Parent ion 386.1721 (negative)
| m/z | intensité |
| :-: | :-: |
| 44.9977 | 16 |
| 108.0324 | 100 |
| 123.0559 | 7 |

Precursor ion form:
[M+HCOO]-
Monoisotopic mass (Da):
341.1739
Formula:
C19H23N3O3
Interpreted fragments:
123.0559 C6H7N2O-; 108.0324 C5H4N2O-
Functional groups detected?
methoxy, urea, benzene ring, pyridine
Elucidated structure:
COc1ccc(NC(=O)NC(CC2CCOC2)c2ccccc2)cn1
MS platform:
Orbitrap ID-X
Collision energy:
60% (normalized)
